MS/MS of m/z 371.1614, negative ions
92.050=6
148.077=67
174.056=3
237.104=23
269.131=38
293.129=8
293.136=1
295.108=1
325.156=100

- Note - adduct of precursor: [M+HCOO]-
- Formulas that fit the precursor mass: C19H22N2O3 (+0.5 ppm), C14H25F3N2OS (-2.4 ppm), C14H22F4N2O2 (+4.5 ppm), C11H27ClN6OS (-7.2 ppm); 41 CHNOPSFCl formulas within 10 ppm
- Deduce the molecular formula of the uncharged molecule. C19H22N2O3
- Ring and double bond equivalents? 10
- Which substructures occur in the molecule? amide, methoxy, benzene ring
- Elucidated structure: CCC(=O)Nc1cccc(C(=O)Nc2cccc(C(C)OC)c2)c1
- Structure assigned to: N-[3-(1-methoxyethyl)phenyl]-3-propanamidobenzamide
- Instrument: Bruker timsTOF Pro 2
- Collision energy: 40 eV
- CCS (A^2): 195.8
